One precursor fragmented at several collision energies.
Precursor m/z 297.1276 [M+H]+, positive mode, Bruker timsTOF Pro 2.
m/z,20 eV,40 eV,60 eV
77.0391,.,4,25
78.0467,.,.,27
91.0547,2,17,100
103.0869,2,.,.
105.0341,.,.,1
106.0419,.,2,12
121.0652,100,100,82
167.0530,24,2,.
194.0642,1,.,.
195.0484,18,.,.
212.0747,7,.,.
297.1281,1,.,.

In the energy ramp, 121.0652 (C8H9O+) starts as the base peak and 91.0547 (C7H7+) ends as it.
FRAGMENTS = 195.0484 C10H11O2S+, 167.0530 C9H11OS+, 121.0652 C8H9O+, 106.0419 C7H6O+, 91.0547 C7H7+, 78.0467 C6H6+, 77.0391 C6H5+
FORMULA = C14H20N2O3S
SMILES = CCCNC(=O)NC(=O)CSCc1cccc(OC)c1
